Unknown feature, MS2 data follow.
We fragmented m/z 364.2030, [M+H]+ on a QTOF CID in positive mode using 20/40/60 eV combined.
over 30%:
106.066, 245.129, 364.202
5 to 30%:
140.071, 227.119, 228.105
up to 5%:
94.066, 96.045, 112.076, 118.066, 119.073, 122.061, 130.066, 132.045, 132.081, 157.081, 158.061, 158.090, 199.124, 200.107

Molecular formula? C22H25N3O2
Functional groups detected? amide, lactam, aniline nitrogen, benzene ring
Please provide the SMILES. CC1CC(C(=O)Nc2ccccc2CN2CCc3ccccc32)CC(=O)N1
